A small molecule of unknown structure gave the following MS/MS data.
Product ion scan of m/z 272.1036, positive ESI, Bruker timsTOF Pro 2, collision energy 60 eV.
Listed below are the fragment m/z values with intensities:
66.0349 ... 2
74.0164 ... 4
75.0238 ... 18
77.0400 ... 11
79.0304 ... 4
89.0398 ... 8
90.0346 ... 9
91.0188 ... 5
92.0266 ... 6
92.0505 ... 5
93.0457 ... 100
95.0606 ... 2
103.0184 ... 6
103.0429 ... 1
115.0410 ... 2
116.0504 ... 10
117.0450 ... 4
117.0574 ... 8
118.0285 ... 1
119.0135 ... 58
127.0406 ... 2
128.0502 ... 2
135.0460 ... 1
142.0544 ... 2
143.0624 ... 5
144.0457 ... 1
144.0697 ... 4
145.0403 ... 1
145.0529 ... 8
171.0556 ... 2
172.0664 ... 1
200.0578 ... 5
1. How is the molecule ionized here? [M+H]+
2. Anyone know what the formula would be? C14H13N3O3
3. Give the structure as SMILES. COC(=O)c1cccc(NC(=O)c2ccnc(C)n2)c1
